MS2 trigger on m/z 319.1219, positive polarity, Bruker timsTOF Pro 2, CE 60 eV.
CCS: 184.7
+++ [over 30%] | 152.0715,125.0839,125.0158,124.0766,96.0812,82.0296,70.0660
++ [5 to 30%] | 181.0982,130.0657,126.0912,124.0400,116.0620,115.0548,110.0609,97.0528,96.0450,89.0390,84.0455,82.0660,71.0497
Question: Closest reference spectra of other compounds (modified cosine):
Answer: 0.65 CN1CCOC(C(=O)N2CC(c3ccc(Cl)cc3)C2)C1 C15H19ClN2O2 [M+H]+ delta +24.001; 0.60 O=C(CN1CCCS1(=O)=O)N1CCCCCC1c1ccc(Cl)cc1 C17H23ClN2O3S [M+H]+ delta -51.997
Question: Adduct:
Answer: [M+H]+
Question: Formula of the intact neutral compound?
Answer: C17H19ClN2O2
Question: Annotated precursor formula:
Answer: C17H20ClN2O2+
Question: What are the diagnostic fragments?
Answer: 125.0158 = chlorobenzyl
Question: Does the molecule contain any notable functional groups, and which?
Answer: amide, benzene ring, aryl chloride
Question: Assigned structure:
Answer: c1(C(=O)N2CC(c3cccc(Cl)c3)C2)oc(CCC)nc1C
Question: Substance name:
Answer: 5-[3-(3-chlorophenyl)azetidine-1-carbonyl]-4-methyl-2-propyl-1,3-oxazole
